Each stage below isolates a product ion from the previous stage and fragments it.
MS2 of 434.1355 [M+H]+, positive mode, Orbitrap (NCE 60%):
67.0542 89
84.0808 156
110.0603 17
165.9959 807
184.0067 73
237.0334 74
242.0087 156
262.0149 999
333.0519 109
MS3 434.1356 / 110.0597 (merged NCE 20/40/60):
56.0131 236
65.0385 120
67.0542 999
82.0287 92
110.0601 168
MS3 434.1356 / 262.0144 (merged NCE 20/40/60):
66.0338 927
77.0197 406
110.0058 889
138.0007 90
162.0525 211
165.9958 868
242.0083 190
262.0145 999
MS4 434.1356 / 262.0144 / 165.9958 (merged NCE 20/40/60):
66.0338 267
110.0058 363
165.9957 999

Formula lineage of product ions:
C18H23F3N3O4S+, minus C12H15F3N2O3S gives C6H8NO+
C18H23F3N3O4S+, minus C8H16N2O2 gives C10H7F3NO2S+
Neutral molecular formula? C18H22F3N3O4S
Give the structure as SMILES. CCn1c(=O)c2c(C)c(C(=O)N3CCC(O)CC3)sc2n(CCC(F)(F)F)c1=O
